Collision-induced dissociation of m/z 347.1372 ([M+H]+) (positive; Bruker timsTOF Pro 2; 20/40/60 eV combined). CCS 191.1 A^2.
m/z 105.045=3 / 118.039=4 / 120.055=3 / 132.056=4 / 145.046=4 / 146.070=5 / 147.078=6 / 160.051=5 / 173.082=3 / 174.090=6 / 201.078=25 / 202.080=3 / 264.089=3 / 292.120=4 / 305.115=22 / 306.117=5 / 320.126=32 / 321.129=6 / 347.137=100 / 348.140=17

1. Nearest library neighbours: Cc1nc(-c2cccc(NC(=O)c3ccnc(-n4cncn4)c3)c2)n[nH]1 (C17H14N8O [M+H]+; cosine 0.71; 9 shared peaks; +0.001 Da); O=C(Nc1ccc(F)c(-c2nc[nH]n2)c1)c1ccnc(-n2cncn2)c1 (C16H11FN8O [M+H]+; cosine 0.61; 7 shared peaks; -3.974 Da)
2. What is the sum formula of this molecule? C17H14N8O
3. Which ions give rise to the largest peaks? 264.089 C14H10N5O+; 201.078 C10H9N4O+; 146.070 C8H8N3+; 105.045 C6H5N2+
4. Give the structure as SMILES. c1cc(C(=O)Nc2cccc(-c3nncn3C)c2)cc(-n2cncn2)n1
